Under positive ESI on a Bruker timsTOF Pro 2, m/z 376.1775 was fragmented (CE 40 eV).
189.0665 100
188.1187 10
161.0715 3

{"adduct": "[M+H]+", "formula": "C21H21N5O2", "precursor_ion": "C21H22N5O2+", "fragments": "189.0665 C10H9N2O2+, 188.1187 C11H14N3+, 161.0715 C9H9N2O+", "smiles": "Cc1ccccc1-c1cc(NC(=O)c2ccc(N3CCNC3=O)cc2)n(C)n1"}
